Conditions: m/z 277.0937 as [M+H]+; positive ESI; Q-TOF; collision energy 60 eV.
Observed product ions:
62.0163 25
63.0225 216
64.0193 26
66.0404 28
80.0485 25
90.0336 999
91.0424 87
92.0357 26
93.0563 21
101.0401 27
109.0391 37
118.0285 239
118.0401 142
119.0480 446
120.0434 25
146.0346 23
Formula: C12H12N4O4
Rdbe: 9
Smiles: O=C(O)C1COCCN1C(=O)c1ccc2[nH]nnc2c1
Name: 4-(1H-1,2,3-benzotriazole-5-carbonyl)morpholine-3-carboxylic acid
